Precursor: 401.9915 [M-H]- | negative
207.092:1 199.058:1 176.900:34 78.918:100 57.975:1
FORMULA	C17H14BrN3O2S
FRAGMENTS	176.900 C2BrN3S-, 78.918 Br-
DIAGNOSTIC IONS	78.918 = bromide
SMILES	O=C(O)CSc1nnc(Br)n1-c1ccc(C2CC2)c2ccccc12
NAME	Lesinurad
INSTRUMENT	Orbitrap ID-X
COLLISION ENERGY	NCE 60%
